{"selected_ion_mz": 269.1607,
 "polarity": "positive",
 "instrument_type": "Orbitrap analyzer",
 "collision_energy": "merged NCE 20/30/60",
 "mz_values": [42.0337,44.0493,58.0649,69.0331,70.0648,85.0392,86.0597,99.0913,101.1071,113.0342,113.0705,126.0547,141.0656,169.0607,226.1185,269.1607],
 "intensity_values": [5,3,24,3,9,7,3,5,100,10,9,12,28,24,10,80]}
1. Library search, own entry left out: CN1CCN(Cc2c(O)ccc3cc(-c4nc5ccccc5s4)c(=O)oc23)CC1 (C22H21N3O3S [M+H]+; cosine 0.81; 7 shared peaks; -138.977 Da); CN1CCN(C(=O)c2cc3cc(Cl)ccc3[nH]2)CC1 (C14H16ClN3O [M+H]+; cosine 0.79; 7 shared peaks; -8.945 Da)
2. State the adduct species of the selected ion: [M+H]+
3. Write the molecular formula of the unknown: C12H20N4O3
4. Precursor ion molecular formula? C12H21N4O3+
5. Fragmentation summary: 169.0607 C7H9N2O3+; 141.0656 C6H9N2O2+; 126.0547 C6H8NO2+; 101.1071 C5H13N2+; 58.0649 C3H8N+
6. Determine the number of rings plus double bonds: 5
7. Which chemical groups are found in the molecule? amide, imide, tertiary amine, urea, piperazine
8. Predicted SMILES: CN1CCN(C(=O)CCCN2C(=O)CNC2=O)CC1
